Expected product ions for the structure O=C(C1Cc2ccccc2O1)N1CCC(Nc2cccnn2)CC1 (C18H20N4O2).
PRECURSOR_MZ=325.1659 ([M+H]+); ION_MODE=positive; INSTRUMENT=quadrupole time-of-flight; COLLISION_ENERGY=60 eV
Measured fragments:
| m/z | rel. int. |
|---|---|
| 91.0544 | 100 |
| 119.0496 | 22 |
| 96.0560 | 17 |
| 84.0809 | 9 |
| 65.0385 | 3 |
| 108.0561 | 3 |
| 82.0649 | 2 |
CCS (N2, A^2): 167.2
